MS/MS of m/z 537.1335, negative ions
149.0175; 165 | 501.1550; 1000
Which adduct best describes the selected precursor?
[M+Cl]-
MONOISOTOPIC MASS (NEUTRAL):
502.1643
Formula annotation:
C23H30N6OS3
Peak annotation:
501.1550 C23H29N6OS3-; 149.0175 C7H5N2S-
Inferred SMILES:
CSc1cc(C)nc(SC)c1NC(=O)CN1CCN(CCSc2nc3ccccc3[nH]2)CC1
Instrument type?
Orbitrap ID-X
Energy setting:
NCE 15/20/60 merged
